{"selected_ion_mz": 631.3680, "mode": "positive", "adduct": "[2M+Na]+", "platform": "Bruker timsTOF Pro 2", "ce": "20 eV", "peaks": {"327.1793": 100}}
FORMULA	C16H24N4O2
FRAGMENTS	327.1793 C16H24N4NaO2+
